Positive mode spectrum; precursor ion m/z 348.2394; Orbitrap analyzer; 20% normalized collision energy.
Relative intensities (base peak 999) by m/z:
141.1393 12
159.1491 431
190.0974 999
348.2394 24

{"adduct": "[M+H]+", "neutral_mass": "347.2321", "precursor_ion": "C18H30N5O2+", "fragments": "190.0974 C10H12N3O+; 159.1491 C8H19N2O+", "formula": "C18H29N5O2", "rdbe": "7", "groups": "alcohol; tertiary amine; urea; pyridine; piperazine; pyrrolidine", "smiles": "CC(C)(O)CN1CCN(C(=O)Nc2cccnc2N2CCCC2)CC1"}
